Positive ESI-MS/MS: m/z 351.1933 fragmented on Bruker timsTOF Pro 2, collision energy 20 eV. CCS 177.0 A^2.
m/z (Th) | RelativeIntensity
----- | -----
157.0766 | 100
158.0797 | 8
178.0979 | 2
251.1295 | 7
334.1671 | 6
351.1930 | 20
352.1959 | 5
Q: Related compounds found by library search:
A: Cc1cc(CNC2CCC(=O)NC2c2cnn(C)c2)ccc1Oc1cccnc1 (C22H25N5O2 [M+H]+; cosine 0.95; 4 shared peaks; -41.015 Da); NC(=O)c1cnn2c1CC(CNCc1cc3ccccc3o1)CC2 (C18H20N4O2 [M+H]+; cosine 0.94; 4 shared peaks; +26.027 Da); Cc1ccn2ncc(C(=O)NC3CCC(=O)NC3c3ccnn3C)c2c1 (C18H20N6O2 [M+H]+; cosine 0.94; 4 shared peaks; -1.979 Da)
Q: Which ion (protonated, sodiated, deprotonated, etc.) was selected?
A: [M+H]+
Q: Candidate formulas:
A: C19H22N6O (+1.5 ppm), C16H23FN6O2 (-1.8 ppm), C17H32FO2PS (+4.4 ppm), C15H27F5O3 (-5.7 ppm); 43 CHNOPSFCl formulas within 10 ppm
Q: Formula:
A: C19H22N6O
Q: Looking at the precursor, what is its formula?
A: C19H23N6O+
Q: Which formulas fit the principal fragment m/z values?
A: 334.1671 C19H20N5O+; 251.1295 C15H15N4+; 157.0766 C10H9N2+
Q: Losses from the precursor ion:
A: H3N (ammonia) to 334.1671
Q: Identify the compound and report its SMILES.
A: Cn1nccc1C1NC(=O)CCC1NCc1ccc(-n2cccn2)cc1
